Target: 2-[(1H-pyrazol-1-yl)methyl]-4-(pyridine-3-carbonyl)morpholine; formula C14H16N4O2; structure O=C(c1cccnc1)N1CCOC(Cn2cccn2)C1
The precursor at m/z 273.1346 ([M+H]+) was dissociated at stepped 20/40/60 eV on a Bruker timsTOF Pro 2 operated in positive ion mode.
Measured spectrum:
78.034=29 [C5H4N+] 106.029=44 [C6H4NO+] 125.072=20 [C6H9N2O+] 149.072=3 [C8H9N2O+] 150.056=7 [C8H8NO2+] 205.098=14 [C11H13N2O2+] 273.135=100 [C14H17N4O2+]
CCS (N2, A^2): 159.0
